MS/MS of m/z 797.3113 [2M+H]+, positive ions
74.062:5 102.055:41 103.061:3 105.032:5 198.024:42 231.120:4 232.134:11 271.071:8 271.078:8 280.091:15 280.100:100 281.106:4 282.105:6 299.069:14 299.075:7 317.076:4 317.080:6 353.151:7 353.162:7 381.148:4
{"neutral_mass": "398.1512", "formula": "C18H26N2O6S", "fragments": "299.069 C12H15N2O5S+, 280.100 C14H18NO3S+, 102.055 C4H8NO2+", "name": "2-({3-[cyclohexyl(methyl)sulfamoyl]phenyl}formamido)-3-hydroxybutanoic acid", "smiles": "CC(O)C(NC(=O)c1cccc(S(=O)(=O)N(C)C2CCCCC2)c1)C(=O)O", "instrument": "Bruker timsTOF Pro 2", "collision_energy": "60 eV", "ccs": "275.7"}
